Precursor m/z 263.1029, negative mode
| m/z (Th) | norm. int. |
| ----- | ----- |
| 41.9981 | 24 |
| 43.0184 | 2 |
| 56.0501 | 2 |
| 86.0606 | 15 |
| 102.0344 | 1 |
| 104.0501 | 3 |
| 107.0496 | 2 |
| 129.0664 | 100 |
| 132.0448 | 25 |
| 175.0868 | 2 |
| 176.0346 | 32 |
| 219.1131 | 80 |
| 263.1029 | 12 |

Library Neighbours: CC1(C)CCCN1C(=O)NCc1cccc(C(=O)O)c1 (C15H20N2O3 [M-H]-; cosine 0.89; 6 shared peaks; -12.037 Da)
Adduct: [M-H]-
Candidate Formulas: C7H17N6O3P (+0.8 ppm), C14H17FN2S (+2.0 ppm), C11H18F2N2OS (-2.3 ppm), C13H16N2O4 (-3.1 ppm); 9 CHNOPSFCl formulas within 5 ppm
Formula: C13H16N2O4
Fragments: 219.1131 C12H15N2O2-; 176.0346 C9H6NO3-; 129.0664 C5H9N2O2-
Diagnostic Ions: 41.9981 = cyanate
Smiles: O=C(O)c1cccc(CNC(=O)N2CCOCC2)c1
Instrument: Orbitrap ID-X
Collision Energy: 30% (normalized)
